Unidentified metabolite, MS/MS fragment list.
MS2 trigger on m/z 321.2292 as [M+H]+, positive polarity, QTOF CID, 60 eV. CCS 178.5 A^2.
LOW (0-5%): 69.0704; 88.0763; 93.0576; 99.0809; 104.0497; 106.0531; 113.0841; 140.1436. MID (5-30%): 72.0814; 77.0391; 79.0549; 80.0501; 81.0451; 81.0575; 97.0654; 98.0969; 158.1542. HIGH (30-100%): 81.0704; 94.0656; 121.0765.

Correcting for [M+H]+, the parent compound comes out at 321.2292 - 1.0073 = 320.2219 Da.
Of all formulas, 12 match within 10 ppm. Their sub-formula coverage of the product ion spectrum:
C10H28N10S 0.0 ppm, 47%
C17H28N4O2 +2.2 ppm, 100%
C10H25FN10O +7.0 ppm, 62%
C12H26F2N8 -9.1 ppm, 48%
C15H27F3N4 +9.8 ppm, 47%
Highest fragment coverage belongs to C17H28N4O2, which deviates by +2.2 ppm and has RDBE 6.
The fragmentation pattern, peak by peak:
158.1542 C9H20NO+, loss of C8H9N3O
121.0765 C7H9N2+, loss of C10H20N2O2
98.0969 C6H12N+, loss of C11H17N3O2
97.0654 C6H9O+, loss of C11H20N4O
94.0656 C6H8N+, loss of C11H21N3O2
81.0704 C6H9+, loss of C11H20N4O2
79.0549 C6H7+, loss of C11H22N4O2
Substructures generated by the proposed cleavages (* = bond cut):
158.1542 *N(CCC)CC1CCCCO1
121.0765 *C1CCCc2cn[nH]c21
97.0654 *CC1CCCCO1
The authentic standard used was 1-[(oxan-2-yl)methyl]-1-propyl-3-(4,5,6,7-tetrahydro-1H-indazol-7-yl)urea, C17H28N4O2, SMILES C1CCC(CN(CCC)C(=O)NC2CCCc3cn[nH]c32)OC1.
